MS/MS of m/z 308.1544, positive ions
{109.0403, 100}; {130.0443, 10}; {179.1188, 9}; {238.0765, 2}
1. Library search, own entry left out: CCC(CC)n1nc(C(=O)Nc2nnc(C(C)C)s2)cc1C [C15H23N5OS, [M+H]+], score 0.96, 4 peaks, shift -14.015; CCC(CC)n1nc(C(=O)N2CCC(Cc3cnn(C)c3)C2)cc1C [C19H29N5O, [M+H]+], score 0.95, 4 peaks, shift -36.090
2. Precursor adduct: [M+H]+
3. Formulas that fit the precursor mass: C14H21N5OS (+1.4 ppm), C13H23ClFN3O2 (+2.7 ppm), C10H21N5O6 (-6.7 ppm); 22 CHNOPSFCl formulas within 10 ppm
4. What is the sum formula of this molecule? C14H21N5OS
5. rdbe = 7
6. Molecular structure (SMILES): CCc1nnc(NC(=O)c2cc(C)n(C(CC)CC)n2)s1
7. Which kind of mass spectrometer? Bruker timsTOF Pro 2
8. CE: 40 eV
9. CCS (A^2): 177.3
